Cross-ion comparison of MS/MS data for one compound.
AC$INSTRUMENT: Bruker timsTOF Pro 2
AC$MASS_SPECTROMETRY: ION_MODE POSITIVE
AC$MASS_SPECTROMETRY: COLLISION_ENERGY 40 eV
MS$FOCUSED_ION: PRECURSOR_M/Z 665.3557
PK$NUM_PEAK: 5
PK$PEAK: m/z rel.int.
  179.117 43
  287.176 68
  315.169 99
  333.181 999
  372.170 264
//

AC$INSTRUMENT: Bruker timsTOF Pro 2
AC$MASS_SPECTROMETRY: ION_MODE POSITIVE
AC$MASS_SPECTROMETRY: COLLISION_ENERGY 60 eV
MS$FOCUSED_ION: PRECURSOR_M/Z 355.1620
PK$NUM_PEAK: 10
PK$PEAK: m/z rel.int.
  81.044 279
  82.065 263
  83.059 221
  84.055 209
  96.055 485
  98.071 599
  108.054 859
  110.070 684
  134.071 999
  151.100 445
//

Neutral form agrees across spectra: 332.1742 from 665.3557 as [2M+H]+, 332.1728 from 355.1620 as [M+Na]+.
Formula	C18H24N2O4
Fragments	from the [2M+H]+ precursor, 333.181 C18H25N2O4+; 315.169 C18H23N2O3+; 287.176 C17H23N2O2+; 179.117 C10H15N2O+
Smiles	CC(C)NC(=O)c1ccc(NC(=O)CC2(C(=O)O)CCCC2)cc1
